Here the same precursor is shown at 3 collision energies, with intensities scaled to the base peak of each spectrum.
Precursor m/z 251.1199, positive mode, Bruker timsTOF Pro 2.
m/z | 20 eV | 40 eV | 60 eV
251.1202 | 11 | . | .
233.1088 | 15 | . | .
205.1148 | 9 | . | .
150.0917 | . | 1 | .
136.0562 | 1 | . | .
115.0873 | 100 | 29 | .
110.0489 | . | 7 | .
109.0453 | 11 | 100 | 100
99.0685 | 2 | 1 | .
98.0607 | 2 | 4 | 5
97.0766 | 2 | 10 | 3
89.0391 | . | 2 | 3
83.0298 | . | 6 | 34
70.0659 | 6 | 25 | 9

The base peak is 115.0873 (C5H11N2O+) when the collision energy is low and 109.0453 (C7H6F+) when it is high.
adduct: [M+H]+
formula: C13H15FN2O2
smiles: O=C(Cc1cccc(F)c1)NC1CCCNC1=O
